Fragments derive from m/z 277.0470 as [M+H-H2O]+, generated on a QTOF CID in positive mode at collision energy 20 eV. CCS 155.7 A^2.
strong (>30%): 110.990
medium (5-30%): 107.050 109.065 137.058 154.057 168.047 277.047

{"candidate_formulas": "C13H14N2O2S2 (+2.1 ppm), C12H10F4O4 (-4.2 ppm), C15H12F2O2S (-7.9 ppm), C13H6F4N4 (-8.7 ppm), C7H14ClF3N4OS (-8.9 ppm); 67 CHNOPSFCl formulas within 10 ppm", "formula": "C13H14N2O2S2", "fragments": "168.047 C8H10NOS+; 154.057 C7H10N2S+; 110.990 C5H3OS+", "smiles": "C(=O)(NC(C)CNC(=O)c1cccs1)c1cccs1"}
